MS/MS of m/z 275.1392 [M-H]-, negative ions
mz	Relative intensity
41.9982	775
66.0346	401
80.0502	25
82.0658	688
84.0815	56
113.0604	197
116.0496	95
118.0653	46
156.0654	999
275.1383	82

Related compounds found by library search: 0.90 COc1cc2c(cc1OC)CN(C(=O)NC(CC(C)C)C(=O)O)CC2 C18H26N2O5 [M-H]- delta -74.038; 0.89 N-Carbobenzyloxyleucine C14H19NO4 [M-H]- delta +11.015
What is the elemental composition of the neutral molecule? C15H20N2O3
Main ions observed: 156.0654 C7H10NO3-, 118.0653 C8H8N-, 116.0496 C8H6N-, 113.0604 C6H9O2-, 84.0815 C5H10N-, 82.0658 C5H8N-, 66.0346 C4H4N-, 41.9982 CNO-
Which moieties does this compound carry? carboxylic acid, urea, benzene ring
Give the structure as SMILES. CC(C)CC(NC(=O)N1CCc2ccccc21)C(=O)O
Any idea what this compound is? (Indoline-1-carbonyl)-L-leucine
Instrument: Orbitrap ID-X, MSn scans merged into one pseudo-MS2
Collision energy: stepped or merged NCE 15/20/40/60
